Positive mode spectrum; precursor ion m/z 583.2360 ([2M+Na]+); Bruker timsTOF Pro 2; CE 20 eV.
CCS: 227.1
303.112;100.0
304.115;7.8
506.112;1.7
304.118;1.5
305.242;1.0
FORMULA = C14H17FN2O3
FRAGMENTS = 303.112 C14H17FN2NaO3+
